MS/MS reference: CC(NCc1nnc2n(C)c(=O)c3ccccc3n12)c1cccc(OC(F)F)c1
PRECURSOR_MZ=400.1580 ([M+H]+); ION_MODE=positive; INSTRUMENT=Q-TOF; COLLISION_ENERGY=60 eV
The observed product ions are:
77.0390: 6 C6H5+
103.0548: 18
116.0504: 15
121.0653: 25 C8H9O+
132.0456: 19
144.0448: 28 C9H6NO+
145.0418: 12
171.0626: 15 C9H9F2O+
185.0718: 6
186.0545: 14
201.0777: 100
213.0779: 8
CCS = 180.1
